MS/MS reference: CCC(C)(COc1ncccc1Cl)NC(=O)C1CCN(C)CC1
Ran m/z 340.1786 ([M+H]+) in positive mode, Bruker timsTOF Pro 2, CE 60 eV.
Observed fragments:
**STRONG [above 30% of base peak]** 108.082 [C7H10N+]
**MEDIUM [5-30%]** 92.050 [C6H6N+]; 93.058 [C6H7N+]; 94.065 [C6H8N+]; 96.081 [C6H10N+]; 98.097 [C6H12N+]; 106.066 [C7H8N+]; 107.074 [C7H9N+]; 124.100 [C7H12N2+]; 125.108 [C7H13N2+]; 126.092 [C7H12NO+]; 130.006 [C5H5ClNO+]
